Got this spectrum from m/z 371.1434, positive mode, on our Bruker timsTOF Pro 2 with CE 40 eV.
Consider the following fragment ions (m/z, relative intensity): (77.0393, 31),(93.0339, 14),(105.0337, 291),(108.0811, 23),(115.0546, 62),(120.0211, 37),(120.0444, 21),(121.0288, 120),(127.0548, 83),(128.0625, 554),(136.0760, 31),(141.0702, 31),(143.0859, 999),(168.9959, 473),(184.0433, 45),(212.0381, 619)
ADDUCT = [M+H]+
FORMULA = C20H22N2O3S
SMILES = CN(C)S(=O)(=O)c1cccc(C(=O)NC2C3CCc4ccccc4C32)c1
NAME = N-{1H,1aH,2H,3H,7bH-cyclopropa[a]naphthalen-1-yl}-3-(dimethylsulfamoyl)benzamide
